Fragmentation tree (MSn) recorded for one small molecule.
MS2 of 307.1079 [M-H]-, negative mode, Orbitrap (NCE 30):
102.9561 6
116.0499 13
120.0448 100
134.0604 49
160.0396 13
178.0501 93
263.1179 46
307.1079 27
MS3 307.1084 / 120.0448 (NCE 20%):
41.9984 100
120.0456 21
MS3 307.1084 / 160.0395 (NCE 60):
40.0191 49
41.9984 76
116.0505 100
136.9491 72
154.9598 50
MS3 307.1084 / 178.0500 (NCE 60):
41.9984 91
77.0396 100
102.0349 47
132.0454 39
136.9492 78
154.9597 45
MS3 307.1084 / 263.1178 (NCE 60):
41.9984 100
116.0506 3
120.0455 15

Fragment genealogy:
C18H15N2O3-, minus C11H9NO2 gives C7H6NO-
C18H15N2O3-, minus C9H9NO gives C9H6NO2-
C18H15N2O3-, minus C9H7N gives C9H8NO3-
C18H15N2O3-, minus CO2 gives C17H15N2O-
Question: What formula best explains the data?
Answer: C18H16N2O3
Question: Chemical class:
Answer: Benzenoids > Benzene and substituted derivatives
Question: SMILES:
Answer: [nH]1cc(CC(NC(=O)c2ccccc2)C(=O)O)c2ccccc12
Question: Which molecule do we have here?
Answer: N-benzoyltryptophan
